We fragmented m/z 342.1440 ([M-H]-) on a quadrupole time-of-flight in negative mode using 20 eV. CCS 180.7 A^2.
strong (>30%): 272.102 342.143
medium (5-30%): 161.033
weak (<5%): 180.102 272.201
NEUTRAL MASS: 343.1508
CANDIDATE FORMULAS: C12H30N3O2PS2 (-1.3 ppm), C16H20F3N3O2 (+1.5 ppm), C15H26N3O2PS (+8.6 ppm), C14H28ClFNO3P (+9.7 ppm), C12H25NO10 (+10.0 ppm); 52 CHNOPSFCl formulas within 10 ppm
FORMULA: C16H20F3N3O2
FRAGMENTS: 272.102 C12H13F3N3O-, 161.033 C6H4F3N2-
SMILES: CCCC(=O)N1CCCCC1C(=O)Nc1cc(C(F)(F)F)ccn1
